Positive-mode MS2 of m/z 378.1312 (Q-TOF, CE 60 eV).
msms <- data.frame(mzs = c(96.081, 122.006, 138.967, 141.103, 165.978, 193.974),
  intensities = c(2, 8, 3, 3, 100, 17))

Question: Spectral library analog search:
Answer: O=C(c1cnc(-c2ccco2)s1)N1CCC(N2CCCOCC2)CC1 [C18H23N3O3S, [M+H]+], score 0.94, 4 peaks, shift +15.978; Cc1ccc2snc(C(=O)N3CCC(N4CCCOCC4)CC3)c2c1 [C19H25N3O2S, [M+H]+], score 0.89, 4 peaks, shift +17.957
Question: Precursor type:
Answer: [M+H]+
Question: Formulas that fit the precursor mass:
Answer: C18H23N3O2S2 (+2.0 ppm), C15H19ClF3N5O (+2.4 ppm), C14H20F5NO5 (-5.9 ppm); 110 CHNOPSFCl formulas within 10 ppm
Question: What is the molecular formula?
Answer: C18H23N3O2S2
Question: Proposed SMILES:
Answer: CCCC(=O)NCC1CCCN(C(=O)c2cnc(-c3ccsc3)s2)C1
